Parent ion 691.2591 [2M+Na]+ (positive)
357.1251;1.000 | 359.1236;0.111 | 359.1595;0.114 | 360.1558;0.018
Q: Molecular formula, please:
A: C17H22N2O3S
Q: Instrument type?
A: Bruker timsTOF Pro 2
Q: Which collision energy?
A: 20 eV
Q: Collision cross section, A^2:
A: 258.1
